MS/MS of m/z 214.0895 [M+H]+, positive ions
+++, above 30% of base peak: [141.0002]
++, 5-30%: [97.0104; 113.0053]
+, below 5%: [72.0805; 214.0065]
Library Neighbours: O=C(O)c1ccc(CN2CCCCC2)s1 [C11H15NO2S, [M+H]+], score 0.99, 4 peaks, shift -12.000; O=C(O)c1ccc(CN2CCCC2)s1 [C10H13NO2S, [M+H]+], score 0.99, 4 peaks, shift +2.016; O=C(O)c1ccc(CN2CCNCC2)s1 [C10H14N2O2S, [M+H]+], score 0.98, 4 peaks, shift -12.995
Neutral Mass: 213.0823
Candidate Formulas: C10H15NO2S (-0.6 ppm), C8H9F2N5 (-1.8 ppm), C5H16ClN5S (+3.4 ppm), C7H13F2NO4 (+4.5 ppm)
Formula: C10H15NO2S
Smiles: CCN(CC)Cc1ccc(C(=O)O)s1
Instrument: Orbitrap ID-X
Collision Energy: NCE 30%
